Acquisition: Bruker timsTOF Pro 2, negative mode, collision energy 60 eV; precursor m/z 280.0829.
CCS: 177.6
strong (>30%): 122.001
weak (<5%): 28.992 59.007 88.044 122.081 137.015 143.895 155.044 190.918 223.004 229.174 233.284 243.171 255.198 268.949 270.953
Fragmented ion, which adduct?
[M-H]-
What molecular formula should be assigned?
C13H15NO6
Elemental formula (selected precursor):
C13H14NO6-
Structure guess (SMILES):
COc1cc(C(=O)NCCC(=O)O)cc2c1OCCO2
Compound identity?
3-[(8-methoxy-2,3-dihydro-1,4-benzodioxin-6-yl)formamido]propanoic acid
